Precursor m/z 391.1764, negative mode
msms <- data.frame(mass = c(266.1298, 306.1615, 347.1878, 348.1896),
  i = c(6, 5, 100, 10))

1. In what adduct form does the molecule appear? [M-H]-
2. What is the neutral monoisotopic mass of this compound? 392.1848
3. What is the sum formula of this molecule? C22H24N4O3
4. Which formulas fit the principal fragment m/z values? 347.1878 C21H23N4O-
5. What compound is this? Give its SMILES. Cc1cc(C)n2nc(C)c(C(=O)N3CCC(C(=O)O)(c4ccccc4)CC3)c2n1
6. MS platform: Bruker timsTOF Pro 2
7. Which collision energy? 20 eV
8. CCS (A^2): 216.8
